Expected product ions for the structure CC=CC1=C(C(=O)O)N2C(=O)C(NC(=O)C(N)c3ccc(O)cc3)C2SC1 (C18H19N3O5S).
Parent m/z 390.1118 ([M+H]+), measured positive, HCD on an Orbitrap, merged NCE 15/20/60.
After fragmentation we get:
67.0539 13% C5H7+,
85.0392 15% C3H5N2O+,
94.0647 39% C6H8N+,
110.0055 11%,
113.0342 22% C4H5N2O2+,
114.0004 27% C4H4NOS+,
138.0367 13% C7H8NS+,
140.0703 9% C7H10NO2+,
166.0318 30% C8H8NOS+,
184.0424 100% C8H10NO2S+,
207.0762 22% C10H11N2O3+,
208.0424 10% C10H10NO2S+
